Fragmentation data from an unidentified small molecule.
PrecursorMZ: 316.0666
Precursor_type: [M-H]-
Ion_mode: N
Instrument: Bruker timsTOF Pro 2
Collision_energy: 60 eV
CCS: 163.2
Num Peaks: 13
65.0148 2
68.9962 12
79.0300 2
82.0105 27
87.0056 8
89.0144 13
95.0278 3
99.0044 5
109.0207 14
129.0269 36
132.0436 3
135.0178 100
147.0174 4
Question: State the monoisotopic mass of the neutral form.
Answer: 317.0736
Question: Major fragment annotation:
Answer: 147.0174 C5H2F3N2-, 135.0178 C4H2F3N2-, 129.0269 C5H3F2N2-, 109.0207 C5H2FN2-, 89.0144 C5HN2-, 68.9962 CF3-
Question: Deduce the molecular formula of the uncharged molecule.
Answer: C11H10F3N5O3
Question: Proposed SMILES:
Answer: O=C(O)Cn1cc(NC(=O)Cn2ccc(C(F)(F)F)n2)cn1
